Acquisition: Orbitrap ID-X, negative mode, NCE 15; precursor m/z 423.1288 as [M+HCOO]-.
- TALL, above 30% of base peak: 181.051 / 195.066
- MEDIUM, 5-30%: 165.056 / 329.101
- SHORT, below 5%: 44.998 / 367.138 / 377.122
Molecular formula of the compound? C19H22O8. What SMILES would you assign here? c1cc(C(O)C(CO)Oc2ccc(C(=O)OC)cc2OC)cc(OC)c1O.
